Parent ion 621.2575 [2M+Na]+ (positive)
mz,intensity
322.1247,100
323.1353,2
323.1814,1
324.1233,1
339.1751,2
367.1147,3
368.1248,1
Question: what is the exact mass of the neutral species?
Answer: 299.1333
Question: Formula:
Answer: C15H19F2NO3
Question: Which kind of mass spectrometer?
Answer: Bruker timsTOF Pro 2
Question: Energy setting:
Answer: 20 eV
Question: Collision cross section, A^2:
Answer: 246.3
